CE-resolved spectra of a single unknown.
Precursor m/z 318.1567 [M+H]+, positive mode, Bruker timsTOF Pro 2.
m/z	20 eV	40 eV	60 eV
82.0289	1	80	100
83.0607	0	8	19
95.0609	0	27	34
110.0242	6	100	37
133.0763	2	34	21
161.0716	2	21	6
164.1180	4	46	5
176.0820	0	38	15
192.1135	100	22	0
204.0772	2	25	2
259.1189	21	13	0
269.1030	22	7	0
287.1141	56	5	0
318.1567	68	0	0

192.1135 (C10H14N3O+) rules the low-energy spectrum, and 82.0289 (C4H4NO+) rules the high-energy one.
Label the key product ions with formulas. 287.1141 C14H15N4O3+; 269.1030 C14H13N4O2+; 259.1189 C13H15N4O2+; 204.0772 C10H10N3O2+; 192.1135 C10H14N3O+; 176.0820 C9H10N3O+; 164.1180 C9H14N3+; 161.0716 C9H9N2O+. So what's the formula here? C15H19N5O3. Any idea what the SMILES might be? Cc1cc(C(=O)NC2CCC(=O)N(C)C2c2ccnn2C)on1.
